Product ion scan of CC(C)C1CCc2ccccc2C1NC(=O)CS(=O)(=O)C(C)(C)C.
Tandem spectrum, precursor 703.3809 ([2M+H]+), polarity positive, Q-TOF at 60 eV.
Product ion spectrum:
**SMALL (below 5%)** 180.0688 [C6H14NO3S+]
**MEDIUM (5-30%)** 105.9962 [C2H4NO2S+]	131.0856 [C10H11+]	173.1330 [C13H17+]
**LARGE (above 30% of base peak)** 117.0706 [C9H9+]	124.0072 [C2H6NO3S+]
